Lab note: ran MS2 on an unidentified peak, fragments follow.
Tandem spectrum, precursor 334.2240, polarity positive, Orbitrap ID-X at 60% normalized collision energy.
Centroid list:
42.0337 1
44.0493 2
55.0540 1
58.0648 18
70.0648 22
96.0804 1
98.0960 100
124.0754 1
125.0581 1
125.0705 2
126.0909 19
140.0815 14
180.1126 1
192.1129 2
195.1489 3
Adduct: [M+H]+
Formula: C17H27N5O2
Smiles: CN1CCCC(C(=O)N2CCC(Oc3ccc(N(C)C)nn3)C2)C1
Name: (3-((6-(dimethylamino)pyridazin-3-yl)oxy)pyrrolidin-1-yl)(1-methylpiperidin-3-yl)methanone
